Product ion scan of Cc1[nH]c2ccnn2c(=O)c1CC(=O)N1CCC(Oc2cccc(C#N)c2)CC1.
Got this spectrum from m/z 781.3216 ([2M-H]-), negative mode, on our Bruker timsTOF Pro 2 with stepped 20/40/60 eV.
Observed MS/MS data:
390.1572 (999, C21H20N5O3-), 271.1198 (37, C14H15N4O2-), 188.0462 (166, C9H6N3O2-), 118.0292 (39, C7H4NO-)
CCS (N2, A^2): 262.2
